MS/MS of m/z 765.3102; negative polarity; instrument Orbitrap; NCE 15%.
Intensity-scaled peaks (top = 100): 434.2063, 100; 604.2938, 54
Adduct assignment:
[M+HCOO]-
Determine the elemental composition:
C37H48N6O5S2
What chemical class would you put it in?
Amino acids, peptides, and analogues
Connectivity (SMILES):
CC(C)c1nc(CN(C)C(=O)NC(C(=O)NC(Cc2ccccc2)CC(O)C(Cc2ccccc2)NC(=O)OCc2cncs2)C(C)C)cs1
Structure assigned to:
ritonavir
